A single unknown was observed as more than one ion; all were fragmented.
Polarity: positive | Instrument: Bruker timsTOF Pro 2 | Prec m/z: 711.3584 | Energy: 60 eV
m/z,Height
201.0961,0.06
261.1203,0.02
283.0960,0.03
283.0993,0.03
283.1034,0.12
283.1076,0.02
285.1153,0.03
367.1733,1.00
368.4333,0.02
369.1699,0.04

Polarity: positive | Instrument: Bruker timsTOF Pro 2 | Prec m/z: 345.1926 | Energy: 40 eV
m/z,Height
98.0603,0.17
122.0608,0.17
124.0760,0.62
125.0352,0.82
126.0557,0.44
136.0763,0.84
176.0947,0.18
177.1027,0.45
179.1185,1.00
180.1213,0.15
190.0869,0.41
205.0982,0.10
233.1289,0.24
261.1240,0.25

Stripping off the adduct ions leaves 344.1846 from 711.3584 as [2M+Na]+, 344.1853 from 345.1926 as [M+H]+.
{"formula": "C18H24N4O3", "fragments": "from the [2M+Na]+ precursor, 367.1733 C18H24N4NaO3+", "smiles": "CC(C)c1noc(CCC(=O)N2CCN(c3ccccc3O)CC2)n1", "name": "1-[4-(2-hydroxyphenyl)piperazin-1-yl]-3-[3-(propan-2-yl)-1,2,4-oxadiazol-5-yl]propan-1-one"}
